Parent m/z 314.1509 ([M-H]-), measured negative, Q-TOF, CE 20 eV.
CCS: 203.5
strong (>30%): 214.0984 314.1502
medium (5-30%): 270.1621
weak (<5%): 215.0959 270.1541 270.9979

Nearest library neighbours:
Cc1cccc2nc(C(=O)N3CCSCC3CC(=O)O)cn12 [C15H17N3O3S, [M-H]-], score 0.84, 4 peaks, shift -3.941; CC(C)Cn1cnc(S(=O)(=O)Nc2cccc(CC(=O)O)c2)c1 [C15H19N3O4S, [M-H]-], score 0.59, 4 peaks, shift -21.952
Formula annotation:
C17H21N3O3
Annotated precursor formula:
C17H20N3O3-
Rings/DBs:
9
Which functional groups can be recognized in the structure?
carboxylic acid; amide; benzene ring; pyrazole
Connectivity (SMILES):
n1c(C)c(C(=O)NCc2ccc(C(=O)O)cc2)cn1C(C)(C)C
Substance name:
4-{[(1-tert-butyl-3-methyl-1H-pyrazol-4-yl)formamido]methyl}benzoic acid
